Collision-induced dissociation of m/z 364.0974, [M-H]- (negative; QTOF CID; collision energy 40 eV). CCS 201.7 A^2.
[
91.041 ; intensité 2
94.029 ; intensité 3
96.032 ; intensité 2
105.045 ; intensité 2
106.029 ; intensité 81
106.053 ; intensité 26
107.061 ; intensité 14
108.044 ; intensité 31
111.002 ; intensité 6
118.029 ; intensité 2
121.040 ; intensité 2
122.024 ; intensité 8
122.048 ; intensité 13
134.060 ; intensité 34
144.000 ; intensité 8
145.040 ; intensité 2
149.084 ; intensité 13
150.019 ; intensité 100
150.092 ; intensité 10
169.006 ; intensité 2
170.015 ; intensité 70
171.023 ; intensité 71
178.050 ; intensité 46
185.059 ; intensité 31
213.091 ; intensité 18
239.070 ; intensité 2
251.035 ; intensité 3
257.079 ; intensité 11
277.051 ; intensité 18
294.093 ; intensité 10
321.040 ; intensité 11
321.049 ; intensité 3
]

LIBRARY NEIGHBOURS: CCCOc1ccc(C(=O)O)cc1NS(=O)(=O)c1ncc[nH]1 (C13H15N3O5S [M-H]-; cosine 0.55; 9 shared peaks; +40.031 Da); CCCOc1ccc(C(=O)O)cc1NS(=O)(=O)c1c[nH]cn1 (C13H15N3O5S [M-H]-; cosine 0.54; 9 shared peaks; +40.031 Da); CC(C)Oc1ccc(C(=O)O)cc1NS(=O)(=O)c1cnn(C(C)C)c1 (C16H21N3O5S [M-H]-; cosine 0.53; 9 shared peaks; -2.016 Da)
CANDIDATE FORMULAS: C16H19N3O5S (+0.4 ppm), C13H21Cl2F4N3 (-0.5 ppm), C19H18F3NOS (-4.0 ppm), C12H12F5N7O (+6.4 ppm), C15H11F4N7 (+9.5 ppm); 107 CHNOPSFCl formulas within 10 ppm
FORMULA: C16H19N3O5S
FRAGMENTS: 171.023 C6H7N2O2S-, 150.019 C7H4NO3-, 106.029 C6H4NO-
SMILES: CC(C)Oc1ccc(C(=O)O)cc1NS(=O)(=O)c1cnc2n1CCC2
NAME: 4-(propan-2-yloxy)-3-{5H,6H,7H-pyrrolo[1,2-a]imidazole-3-sulfonamido}benzoic acid
